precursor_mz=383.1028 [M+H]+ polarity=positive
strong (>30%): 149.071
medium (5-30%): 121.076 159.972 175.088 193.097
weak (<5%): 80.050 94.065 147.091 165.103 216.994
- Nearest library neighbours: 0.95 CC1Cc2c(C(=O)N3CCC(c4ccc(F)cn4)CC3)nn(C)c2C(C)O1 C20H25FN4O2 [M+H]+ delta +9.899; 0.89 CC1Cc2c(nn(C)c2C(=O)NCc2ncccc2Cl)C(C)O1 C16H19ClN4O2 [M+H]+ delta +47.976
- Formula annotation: C17H20Cl2N4O2
- Assign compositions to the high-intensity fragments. 193.097 C10H13N2O2+, 159.972 C6H4Cl2N+, 149.071 C8H9N2O+, 121.076 C7H9N2+
- Compound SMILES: n1cc(Cl)cc(Cl)c1CN(C)C(=O)c1c2c(nn1C)C(C)OC(C)C2
- Which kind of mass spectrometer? Bruker timsTOF Pro 2
- Which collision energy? 40 eV
- CCS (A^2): 190.9
